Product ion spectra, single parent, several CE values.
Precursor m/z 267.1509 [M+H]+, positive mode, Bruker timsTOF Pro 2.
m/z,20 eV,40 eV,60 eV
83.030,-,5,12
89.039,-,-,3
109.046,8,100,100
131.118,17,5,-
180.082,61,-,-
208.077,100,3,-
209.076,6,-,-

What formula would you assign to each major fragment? 131.118 C6H15N2O+; 109.046 C7H6F+. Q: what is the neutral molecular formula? C14H19FN2O2. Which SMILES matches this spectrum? CC(C)NC(=O)CN(C)C(=O)Cc1ccc(F)cc1.
